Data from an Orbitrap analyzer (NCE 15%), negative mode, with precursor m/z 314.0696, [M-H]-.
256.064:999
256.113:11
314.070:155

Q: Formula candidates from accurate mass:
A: C14H10FN5O3 (+0.3 ppm), C11H19F2NO3S2 (-1.8 ppm), C13H17NO6S (-2.5 ppm), C9H19ClFN5S2 (+4.5 ppm), C11H17ClF3N3S (-4.8 ppm); 26 CHNOPSFCl formulas within 5 ppm
Q: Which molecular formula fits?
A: C13H17NO6S
Q: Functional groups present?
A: carboxylic acid; sulfonamide; benzene ring
Q: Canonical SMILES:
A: CC1(NS(=O)(=O)c2ccc(OCC(=O)O)cc2)CCOC1
